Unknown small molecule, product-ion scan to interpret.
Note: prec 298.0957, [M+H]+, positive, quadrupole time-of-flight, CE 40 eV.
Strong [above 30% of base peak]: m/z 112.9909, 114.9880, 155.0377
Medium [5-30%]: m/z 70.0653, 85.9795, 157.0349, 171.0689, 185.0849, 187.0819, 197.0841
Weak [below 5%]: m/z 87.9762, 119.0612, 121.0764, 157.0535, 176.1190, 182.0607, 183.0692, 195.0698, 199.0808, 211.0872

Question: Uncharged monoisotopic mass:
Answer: 297.0880
Question: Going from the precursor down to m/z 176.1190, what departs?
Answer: C3H3ClO3
Question: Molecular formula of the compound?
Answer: C13H16ClN3O3
Question: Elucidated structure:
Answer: CC(C)c1ncc(Cl)c(C(=O)N(CC(=O)O)C2CC2)n1
Question: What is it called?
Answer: 2-{1-[5-chloro-2-(propan-2-yl)pyrimidin-4-yl]-N-cyclopropylformamido}acetic acid
